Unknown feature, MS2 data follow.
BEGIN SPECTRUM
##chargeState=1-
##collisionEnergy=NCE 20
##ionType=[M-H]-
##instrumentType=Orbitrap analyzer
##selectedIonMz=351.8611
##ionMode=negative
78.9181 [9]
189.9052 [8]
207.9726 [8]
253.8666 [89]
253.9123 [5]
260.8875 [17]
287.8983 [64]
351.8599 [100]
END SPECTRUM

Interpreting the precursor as [M-H]- gives M = 351.8611 + 1.0073, i.e. 352.8684 Da.
Elemental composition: C8H5BrClN3O2S2, -3.2 ppm, RDBE 7.
Key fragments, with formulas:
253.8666 C5H2BrClNO2S-, loss of C3H2N2S
189.9052 C5H2BrClN-, loss of C3H2N2O2S2
78.9181 Br-, loss of C8H4ClN3O2S2; bromide
Compound: O=S(=O)(Nc1nccs1)c1cnc(Cl)c(Br)c1; Formula: C8H5BrClN3O2S2
